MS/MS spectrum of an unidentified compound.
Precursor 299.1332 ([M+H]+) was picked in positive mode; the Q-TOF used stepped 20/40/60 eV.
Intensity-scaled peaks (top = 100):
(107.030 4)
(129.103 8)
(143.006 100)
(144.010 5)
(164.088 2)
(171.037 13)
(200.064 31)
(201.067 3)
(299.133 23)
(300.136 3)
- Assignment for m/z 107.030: C7H4F+
- Proposed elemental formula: C15H20ClFN2O
- Anyone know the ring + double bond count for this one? 6
- Structure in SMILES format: CC(Cc1ccc(F)cc1Cl)NCC(=O)NCC1CC1
